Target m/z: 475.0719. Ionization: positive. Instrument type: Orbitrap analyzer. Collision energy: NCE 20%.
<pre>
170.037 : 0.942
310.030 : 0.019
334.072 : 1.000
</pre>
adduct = [M+H]+
neutral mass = 474.0652
formula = C22H19ClN2O6S
smiles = COc1ccc(Cl)cc1N(CC(=O)Nc1ccc2c(c1)OCO2)S(=O)(=O)c1ccccc1
